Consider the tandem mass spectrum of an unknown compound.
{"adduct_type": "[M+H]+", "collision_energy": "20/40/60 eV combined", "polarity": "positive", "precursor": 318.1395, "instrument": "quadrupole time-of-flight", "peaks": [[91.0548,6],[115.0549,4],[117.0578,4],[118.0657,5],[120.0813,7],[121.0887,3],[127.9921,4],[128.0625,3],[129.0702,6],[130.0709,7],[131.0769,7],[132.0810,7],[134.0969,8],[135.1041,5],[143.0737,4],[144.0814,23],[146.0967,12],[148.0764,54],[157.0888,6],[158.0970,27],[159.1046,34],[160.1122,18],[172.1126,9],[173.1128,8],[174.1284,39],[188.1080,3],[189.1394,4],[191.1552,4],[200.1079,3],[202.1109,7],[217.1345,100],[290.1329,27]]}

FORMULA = C15H19N5OS
SMILES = CN(C)c1cccc(C2CCCN2C(=O)Nc2cnns2)c1
